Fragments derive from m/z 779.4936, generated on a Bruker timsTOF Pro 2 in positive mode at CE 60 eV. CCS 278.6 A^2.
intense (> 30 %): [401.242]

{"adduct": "[2M+Na]+", "formula": "C21H34N2O4", "fragments": "401.242 C21H34N2NaO4+"}
